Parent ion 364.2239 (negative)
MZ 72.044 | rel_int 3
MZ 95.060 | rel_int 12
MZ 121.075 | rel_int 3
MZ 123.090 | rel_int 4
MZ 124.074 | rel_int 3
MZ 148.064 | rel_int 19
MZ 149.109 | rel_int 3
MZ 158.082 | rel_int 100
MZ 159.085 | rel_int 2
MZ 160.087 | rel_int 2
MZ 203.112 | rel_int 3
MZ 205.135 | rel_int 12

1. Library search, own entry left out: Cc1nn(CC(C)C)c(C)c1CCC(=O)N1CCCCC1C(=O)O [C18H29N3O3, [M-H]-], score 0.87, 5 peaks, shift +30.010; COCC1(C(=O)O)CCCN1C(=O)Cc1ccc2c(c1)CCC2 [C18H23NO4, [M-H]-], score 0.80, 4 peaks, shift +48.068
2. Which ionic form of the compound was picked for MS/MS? [M-H]-
3. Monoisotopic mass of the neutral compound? 365.2315
4. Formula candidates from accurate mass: C17H33F2N3OS (-0.2 ppm), C19H31N3O4 (-0.8 ppm), C20H32FN3S (+3.0 ppm); 26 CHNOPSFCl formulas within 10 ppm
5. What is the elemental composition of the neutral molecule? C19H31N3O4
6. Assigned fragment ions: 123.090 C7H11N2-; 121.075 C7H9N2-; 95.060 C5H7N2-; 72.044 C3H6NO-
7. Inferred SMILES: C(C(C)C)n1nc(C)c(CCC(=O)N(CC(=O)O)C2CCOCC2)c1C
8. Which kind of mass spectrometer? Bruker timsTOF Pro 2
9. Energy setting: 60 eV
10. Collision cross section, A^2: 204.2
